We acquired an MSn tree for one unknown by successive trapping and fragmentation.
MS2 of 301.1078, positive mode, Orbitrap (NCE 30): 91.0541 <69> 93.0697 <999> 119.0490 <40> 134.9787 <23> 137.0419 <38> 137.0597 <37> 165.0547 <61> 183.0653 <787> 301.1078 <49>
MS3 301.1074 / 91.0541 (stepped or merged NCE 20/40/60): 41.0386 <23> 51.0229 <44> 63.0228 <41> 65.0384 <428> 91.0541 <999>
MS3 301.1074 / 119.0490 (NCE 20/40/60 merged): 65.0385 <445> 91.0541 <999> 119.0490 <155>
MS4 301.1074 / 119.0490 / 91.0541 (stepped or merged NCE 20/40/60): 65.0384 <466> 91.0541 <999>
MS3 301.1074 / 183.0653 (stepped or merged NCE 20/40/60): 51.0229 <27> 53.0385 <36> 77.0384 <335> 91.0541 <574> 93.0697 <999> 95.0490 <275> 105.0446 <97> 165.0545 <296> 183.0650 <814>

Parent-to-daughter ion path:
C17H17O5+, minus C10H10O5 gives C7H7+
C17H17O5+, minus C9H10O4 gives C8H7O+, minus CO gives C7H7+
C17H17O5+, minus C8H6O gives C9H11O4+
Precursor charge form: [M+H]+. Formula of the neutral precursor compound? C17H16O5. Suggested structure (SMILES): O=C(COC(=O)C1C2CC3OC(=O)C1C3C2)c1ccccc1.
